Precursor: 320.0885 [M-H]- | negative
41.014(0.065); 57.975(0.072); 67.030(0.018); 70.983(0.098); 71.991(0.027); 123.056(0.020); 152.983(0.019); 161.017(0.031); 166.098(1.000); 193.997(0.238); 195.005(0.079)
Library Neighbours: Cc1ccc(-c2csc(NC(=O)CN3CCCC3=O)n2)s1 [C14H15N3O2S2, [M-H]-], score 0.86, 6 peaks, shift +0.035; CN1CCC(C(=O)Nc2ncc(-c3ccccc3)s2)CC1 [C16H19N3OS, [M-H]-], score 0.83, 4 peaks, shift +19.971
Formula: C15H19N3OS2
Fragments: 195.005 C8H7N2S2-; 193.997 C8H6N2S2-; 161.017 C8H5N2S-
Groups: amide; secondary amine; pyrrolidine; thiophene; thiazole
Smiles: Cc1ccc(-c2csc(NC(=O)CCC3CCNC3)n2)s1
Instrument: Orbitrap ID-X
Collision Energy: 60% (normalized)
